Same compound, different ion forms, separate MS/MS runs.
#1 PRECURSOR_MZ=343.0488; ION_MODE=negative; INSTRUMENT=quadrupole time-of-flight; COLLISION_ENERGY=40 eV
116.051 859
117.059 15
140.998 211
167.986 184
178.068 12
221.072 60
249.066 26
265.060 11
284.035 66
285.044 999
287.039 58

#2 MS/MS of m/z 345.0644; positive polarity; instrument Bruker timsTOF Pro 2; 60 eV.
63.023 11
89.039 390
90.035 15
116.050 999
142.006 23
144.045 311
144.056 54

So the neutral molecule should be 344.0561 from 343.0488 as [M-H]-; 344.0571 from 345.0644 as [M+H]+.
Suggest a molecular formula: C17H13ClN2O4. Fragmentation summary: from the [M+H]+ precursor, 144.045 C9H6NO+, 116.050 C8H6N+, 89.039 C7H5+. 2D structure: N#CCc1ccc(C(=O)Nc2ccc(OCC(=O)O)c(Cl)c2)cc1.
